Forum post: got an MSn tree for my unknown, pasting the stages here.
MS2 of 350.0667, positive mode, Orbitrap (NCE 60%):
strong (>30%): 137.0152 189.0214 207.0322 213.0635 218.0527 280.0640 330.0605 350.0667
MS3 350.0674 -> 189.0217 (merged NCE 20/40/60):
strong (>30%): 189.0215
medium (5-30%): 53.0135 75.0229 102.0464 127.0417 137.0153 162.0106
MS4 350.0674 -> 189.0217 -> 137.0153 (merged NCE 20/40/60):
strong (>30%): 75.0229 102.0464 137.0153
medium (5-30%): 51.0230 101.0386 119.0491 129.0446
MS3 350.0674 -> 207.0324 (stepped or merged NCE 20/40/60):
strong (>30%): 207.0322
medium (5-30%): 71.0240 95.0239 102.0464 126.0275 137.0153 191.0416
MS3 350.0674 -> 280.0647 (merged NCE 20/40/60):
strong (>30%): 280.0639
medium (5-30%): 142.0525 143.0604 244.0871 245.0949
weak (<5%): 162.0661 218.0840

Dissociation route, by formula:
C17H12ClF3N3+ -(C7H6F3N)-> C10H6ClN2+ -(C2N2)-> C8H6Cl+
C17H12ClF3N3+ -(CHF3)-> C16H11ClN3+
1. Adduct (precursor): [M+H]+
2. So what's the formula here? C17H11ClF3N3
3. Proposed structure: FC(F)(F)c1ccc(Nc2nccc(-c3cccc(Cl)c3)n2)cc1
